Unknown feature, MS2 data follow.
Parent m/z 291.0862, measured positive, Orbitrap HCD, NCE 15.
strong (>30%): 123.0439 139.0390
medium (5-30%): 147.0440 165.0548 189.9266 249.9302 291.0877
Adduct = [M+H]+
Neutral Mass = 290.0790
Precursor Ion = C15H15O6+
Fragments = 165.0548 C9H9O3+, 147.0440 C9H7O2+, 139.0390 C7H7O3+, 123.0439 C7H7O2+
Formula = C15H14O6
Smiles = Oc1cc(O)c2c(c1)OC(c1ccc(O)c(O)c1)C(O)C2
